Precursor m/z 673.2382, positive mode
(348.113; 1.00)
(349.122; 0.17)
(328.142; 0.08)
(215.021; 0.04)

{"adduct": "[2M+Na]+", "formula": "C18H19N3OS", "precursor_ion": "C36H38N6NaO2S2+", "rdbe": "11", "smiles": "CCn1c(CNC(=O)CSc2ccccc2)nc2ccccc21", "instrument": "Bruker timsTOF Pro 2", "collision_energy": "20 eV", "ccs": "249.6"}
